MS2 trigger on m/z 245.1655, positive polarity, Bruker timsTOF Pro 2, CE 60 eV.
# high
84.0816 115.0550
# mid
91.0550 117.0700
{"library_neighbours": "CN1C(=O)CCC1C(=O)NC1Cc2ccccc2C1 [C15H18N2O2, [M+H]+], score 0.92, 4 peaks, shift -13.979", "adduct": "[M+H]+", "formula": "C15H20N2O", "smiles": "O=C(NCC1Cc2ccccc21)C1CCCCN1"}
